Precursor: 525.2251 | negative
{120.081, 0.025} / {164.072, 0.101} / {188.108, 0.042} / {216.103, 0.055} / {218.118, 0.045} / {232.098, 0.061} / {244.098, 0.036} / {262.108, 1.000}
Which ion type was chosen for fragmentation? [2M-H]-. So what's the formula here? C14H17NO4. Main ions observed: 262.108 C14H16NO4-; 232.098 C13H14NO3-; 218.118 C13H16NO2-; 216.103 C13H14NO2-; 164.072 C9H10NO2-. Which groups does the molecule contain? carboxylic acid, amide, benzene ring. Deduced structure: O=C(O)CCc1cccc(NC(=O)C2CCOC2)c1. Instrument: Bruker timsTOF Pro 2. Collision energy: 40 eV. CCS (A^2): 226.0.
